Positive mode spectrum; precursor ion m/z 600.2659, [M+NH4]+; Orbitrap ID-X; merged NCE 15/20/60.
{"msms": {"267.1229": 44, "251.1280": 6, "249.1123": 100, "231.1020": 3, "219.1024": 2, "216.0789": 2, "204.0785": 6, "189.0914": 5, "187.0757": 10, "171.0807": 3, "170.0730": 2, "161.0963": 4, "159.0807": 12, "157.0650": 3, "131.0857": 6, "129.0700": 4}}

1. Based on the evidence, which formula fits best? C28H38O13
2. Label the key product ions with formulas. 267.1229 C14H19O5+, 249.1123 C14H17O4+, 159.0807 C11H11O+
3. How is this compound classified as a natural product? Shikimates and Phenylpropanoids / Lignans / Arylnaphthalene and aryltetralin lignans
4. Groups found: phenol; alcohol; methoxy; glycoside; benzene ring
5. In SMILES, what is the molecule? COc1cc(C2c3c(cc(OC)c(O)c3OC)CC(CO)C2COC2OC(CO)C(O)C(O)C2O)cc(OC)c1O
6. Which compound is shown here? (-)-Lyoniresinol 9'-O-glucoside
7. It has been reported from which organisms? Acanthus ilicifolius, Cordiera sessilis, Chaenomeles sinensis, Barleria lupulina, among others
